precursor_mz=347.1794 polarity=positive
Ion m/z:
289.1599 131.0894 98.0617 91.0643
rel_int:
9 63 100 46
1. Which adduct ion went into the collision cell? [M+H]+
2. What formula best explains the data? C19H26N2O2S
3. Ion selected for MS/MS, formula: C19H27N2O2S+
4. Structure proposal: c1cccc2c1C(SCC(=O)NCCCN1CCCC1=O)CCC2
5. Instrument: Bruker timsTOF Pro 2
6. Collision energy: 60 eV
7. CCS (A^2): 270.3
